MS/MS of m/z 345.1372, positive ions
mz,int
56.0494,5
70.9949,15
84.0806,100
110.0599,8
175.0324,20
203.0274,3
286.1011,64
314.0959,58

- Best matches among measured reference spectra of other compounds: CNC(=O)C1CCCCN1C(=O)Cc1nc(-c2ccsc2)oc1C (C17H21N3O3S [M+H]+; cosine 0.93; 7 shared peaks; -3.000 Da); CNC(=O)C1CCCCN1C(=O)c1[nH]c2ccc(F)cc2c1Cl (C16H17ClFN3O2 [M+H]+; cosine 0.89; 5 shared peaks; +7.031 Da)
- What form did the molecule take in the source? [M+H]+
- Which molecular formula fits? C17H20N4O2S
- Write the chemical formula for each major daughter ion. 314.0959 C16H16N3O2S+, 286.1011 C15H16N3OS+, 84.0806 C5H10N+
- Identify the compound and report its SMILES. N(C)C(=O)C1CCCCN1C(=O)Cc1csc(-c2cccnc2)n1
- Instrument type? Orbitrap ID-X, MSn scans merged into one pseudo-MS2
- Collision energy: NCE 15/20/40/60 merged
